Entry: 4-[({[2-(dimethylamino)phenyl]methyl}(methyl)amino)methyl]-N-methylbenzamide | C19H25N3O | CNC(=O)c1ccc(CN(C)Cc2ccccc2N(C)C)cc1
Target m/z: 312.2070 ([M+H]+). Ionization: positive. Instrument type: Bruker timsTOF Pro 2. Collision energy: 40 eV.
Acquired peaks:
strong (>30%): 134.0971 [C9H12N+]
medium (5-30%): 91.0547 [C7H7+] 118.0658 [C8H8N+] 119.0733 [C8H9N+]
